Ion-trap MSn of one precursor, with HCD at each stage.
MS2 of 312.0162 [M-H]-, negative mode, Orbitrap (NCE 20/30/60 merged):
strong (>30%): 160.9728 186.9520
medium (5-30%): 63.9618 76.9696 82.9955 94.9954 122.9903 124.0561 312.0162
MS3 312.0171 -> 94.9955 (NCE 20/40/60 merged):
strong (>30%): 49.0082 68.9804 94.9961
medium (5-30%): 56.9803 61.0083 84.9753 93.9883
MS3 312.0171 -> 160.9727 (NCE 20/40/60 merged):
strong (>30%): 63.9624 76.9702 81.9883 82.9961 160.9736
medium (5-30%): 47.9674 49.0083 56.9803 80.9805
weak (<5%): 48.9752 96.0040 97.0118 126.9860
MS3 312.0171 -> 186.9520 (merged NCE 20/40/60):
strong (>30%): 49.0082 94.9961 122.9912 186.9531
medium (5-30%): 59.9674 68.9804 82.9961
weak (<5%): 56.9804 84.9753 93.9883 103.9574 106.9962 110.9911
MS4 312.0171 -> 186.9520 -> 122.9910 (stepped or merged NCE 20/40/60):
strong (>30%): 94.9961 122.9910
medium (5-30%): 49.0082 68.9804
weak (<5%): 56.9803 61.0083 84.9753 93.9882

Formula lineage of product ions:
C13H11FNO3S2- -(C8H6FNO)-> C5H5O2S2-
C13H11FNO3S2- -(C7H8FN)-> C6H3O3S2-
Proposed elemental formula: C13H12FNO3S2
Structure, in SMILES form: N(C(=O)CS(=O)(=O)c1cccs1)c1cc(F)ccc1C
